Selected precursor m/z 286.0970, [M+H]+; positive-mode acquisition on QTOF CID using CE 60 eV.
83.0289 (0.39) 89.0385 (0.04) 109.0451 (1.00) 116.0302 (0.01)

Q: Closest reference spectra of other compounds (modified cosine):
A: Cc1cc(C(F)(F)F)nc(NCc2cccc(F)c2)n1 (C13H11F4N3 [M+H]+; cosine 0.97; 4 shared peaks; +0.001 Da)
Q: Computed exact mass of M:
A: 285.0889
Q: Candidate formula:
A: C13H11F4N3
Q: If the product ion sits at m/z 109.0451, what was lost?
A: C6H6F3N3
Q: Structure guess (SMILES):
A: Cc1cc(C(F)(F)F)nc(NCc2ccccc2F)n1
